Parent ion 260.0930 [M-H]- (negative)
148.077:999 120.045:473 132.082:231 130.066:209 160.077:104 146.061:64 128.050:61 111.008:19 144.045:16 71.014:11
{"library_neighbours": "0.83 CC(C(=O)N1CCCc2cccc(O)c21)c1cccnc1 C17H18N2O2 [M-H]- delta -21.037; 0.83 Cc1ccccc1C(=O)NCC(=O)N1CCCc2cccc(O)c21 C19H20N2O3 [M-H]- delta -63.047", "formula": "C14H15NO4", "fragments": "160.077 C10H10NO-, 148.077 C9H10NO-, 146.061 C9H8NO-, 132.082 C9H10N-, 130.066 C9H8N-, 128.050 C9H6N-, 120.045 C7H6NO-", "groups": "carboxylic acid; amide; phenol; benzene ring", "smiles": "O=C(O)C1CC1C(=O)N1CCCc2cccc(O)c21", "instrument": "Bruker timsTOF Pro 2", "collision_energy": "40 eV", "ccs": "157.3"}
